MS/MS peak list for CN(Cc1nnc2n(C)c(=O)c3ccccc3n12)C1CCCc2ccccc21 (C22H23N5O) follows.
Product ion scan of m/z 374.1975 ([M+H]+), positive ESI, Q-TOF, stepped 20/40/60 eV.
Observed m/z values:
	131.0859 / 100% = C10H11+
	174.1283 / 19% = C12H16N+
	91.0549 / 9% = C7H7+
	374.1983 / 5% = C22H24N5O+
	116.0627 / 3% = C9H8+
	129.0705 / 2% = C10H9+
